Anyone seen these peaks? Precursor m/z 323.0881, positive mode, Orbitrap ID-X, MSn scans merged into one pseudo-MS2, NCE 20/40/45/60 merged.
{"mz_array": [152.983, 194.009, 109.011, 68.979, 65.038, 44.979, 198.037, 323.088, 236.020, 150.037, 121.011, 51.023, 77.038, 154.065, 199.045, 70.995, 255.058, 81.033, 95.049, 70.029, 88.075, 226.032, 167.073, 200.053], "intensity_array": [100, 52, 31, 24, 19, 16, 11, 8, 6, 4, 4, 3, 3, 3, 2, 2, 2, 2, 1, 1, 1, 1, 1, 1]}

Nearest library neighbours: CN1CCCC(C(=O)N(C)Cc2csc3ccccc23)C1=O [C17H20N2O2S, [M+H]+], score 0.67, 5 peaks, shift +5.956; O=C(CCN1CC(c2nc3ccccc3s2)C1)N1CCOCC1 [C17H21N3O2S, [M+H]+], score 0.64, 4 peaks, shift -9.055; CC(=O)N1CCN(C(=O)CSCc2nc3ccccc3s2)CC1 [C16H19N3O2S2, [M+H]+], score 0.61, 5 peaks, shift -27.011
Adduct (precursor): [M+H]+
Neutral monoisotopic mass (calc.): 322.0810
Formulas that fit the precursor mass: C15H18N2O2S2 (-0.5 ppm), C8H15F4N4O3P (-3.0 ppm), C15H13ClF2N4 (+3.5 ppm), C12H19FN2O3S2 (-4.0 ppm); 46 CHNOPSFCl formulas within 5 ppm
Best-fit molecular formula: C15H18N2O2S2
Rings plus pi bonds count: 8
Structure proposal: Cc1nc(-c2cccs2)c(CCC(=O)N2CCOCC2)s1
